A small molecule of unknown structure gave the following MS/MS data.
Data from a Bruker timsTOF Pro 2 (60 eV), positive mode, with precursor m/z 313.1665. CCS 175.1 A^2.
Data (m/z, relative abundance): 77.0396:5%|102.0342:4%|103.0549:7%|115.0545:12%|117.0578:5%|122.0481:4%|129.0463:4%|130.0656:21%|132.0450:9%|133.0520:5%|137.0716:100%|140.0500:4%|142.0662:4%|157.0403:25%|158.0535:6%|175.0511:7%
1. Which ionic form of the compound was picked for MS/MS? [M+H]+
2. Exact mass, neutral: 312.1586
3. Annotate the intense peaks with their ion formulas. 157.0403 C9H5N2O+, 137.0716 C7H9N2O+, 130.0656 C9H8N+
4. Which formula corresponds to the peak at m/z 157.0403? C9H5N2O+
5. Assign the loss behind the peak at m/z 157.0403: C8H16N2O
6. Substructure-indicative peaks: 77.0396 = phenyl
7. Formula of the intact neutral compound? C17H20N4O2
8. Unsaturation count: 10
9. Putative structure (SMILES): Cc1nn(C)c(C)c1C(=O)N1CCCc2c(C(N)=O)cccc21
10. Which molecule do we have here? 1-(1,3,5-trimethyl-1H-pyrazole-4-carbonyl)-1,2,3,4-tetrahydroquinoline-5-carboxamide
